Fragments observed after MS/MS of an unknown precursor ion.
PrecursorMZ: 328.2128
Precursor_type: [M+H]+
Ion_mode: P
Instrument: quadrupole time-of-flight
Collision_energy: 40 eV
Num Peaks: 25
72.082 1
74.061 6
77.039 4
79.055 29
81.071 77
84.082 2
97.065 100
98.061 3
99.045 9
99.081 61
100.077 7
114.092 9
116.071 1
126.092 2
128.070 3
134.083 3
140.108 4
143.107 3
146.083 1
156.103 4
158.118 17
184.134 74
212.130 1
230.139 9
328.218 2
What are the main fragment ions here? 184.134 C10H18NO2+; 158.118 C8H16NO2+; 114.092 C6H12NO+; 99.081 C6H11O+; 99.045 C5H7O2+; 97.065 C6H9O+; 81.071 C6H9+; 79.055 C6H7+. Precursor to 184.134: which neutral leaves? C7H12O3. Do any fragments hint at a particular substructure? 100.077 = methylene-morpholinium. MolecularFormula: C17H29NO5. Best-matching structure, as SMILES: CC(OCC1CCCCO1)C(=O)N1CCOC2(CCCOC2)C1.
